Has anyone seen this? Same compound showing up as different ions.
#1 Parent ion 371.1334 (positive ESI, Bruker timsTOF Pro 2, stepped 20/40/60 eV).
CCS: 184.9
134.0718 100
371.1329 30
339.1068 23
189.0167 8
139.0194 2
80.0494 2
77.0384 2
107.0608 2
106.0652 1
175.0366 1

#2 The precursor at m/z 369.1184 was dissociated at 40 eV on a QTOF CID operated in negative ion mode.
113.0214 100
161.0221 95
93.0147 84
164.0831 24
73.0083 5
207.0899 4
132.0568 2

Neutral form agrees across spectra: 370.1261 from 371.1334 as [M+H]+; 370.1257 from 369.1184 as [M-H]-.
1. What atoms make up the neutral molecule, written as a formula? C16H17F3N4O3
2. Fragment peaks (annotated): from the [M-H]- precursor, 164.0831 C8H10N3O-, 161.0221 C7H4F3O-, 113.0214 C6H3F2-, 93.0147 C6H2F-, 73.0083 C6H-
3. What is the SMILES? C1CC(NC(=O)c2cc(OC(F)F)ccc2F)Cn2nc(COC)nc21
4. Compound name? 5-(difluoromethoxy)-2-fluoro-N-[2-(methoxymethyl)-5H,6H,7H,8H-[1,2,4]triazolo[1,5-a]pyridin-6-yl]benzamide
